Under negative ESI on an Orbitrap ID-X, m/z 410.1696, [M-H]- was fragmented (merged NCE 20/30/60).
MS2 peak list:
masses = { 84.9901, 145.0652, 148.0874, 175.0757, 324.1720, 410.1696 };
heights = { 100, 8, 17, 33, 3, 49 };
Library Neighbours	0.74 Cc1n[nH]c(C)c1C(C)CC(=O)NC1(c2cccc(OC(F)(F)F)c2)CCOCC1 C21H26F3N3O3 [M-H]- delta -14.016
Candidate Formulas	C20H24F3N3O3 (-0.2 ppm), C15H27F6N3OS (-2.5 ppm), C17H26ClN7O3 (-4.1 ppm); 56 CHNOPSFCl formulas within 5 ppm
Formula	C20H24F3N3O3
Precursor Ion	C20H23F3N3O3-
Fragments	324.1720 C19H22N3O2-; 175.0757 C11H11O2-; 148.0874 C8H10N3-; 145.0652 C10H9O-; 84.9901 CF3O-
Smiles	Cc1c(CCC(=O)NC2(c3cccc(OC(F)(F)F)c3)CCOCC2)cnn1C
